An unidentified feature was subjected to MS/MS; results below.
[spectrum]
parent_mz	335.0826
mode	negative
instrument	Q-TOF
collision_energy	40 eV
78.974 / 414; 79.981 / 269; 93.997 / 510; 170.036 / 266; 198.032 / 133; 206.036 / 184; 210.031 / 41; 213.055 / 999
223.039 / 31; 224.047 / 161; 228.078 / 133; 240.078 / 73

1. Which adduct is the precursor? [M-H]-
2. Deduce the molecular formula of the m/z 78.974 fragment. HNO2S-
3. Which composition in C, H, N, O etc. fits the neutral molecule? C14H16N4O4S
4. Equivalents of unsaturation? 9
5. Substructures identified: methoxy, aniline nitrogen, nitrile, sulfonamide, benzene ring, pyridine
6. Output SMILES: c12cc(OC)cc(OC)c1ncc(C#N)c2NCCS(N)(=O)=O
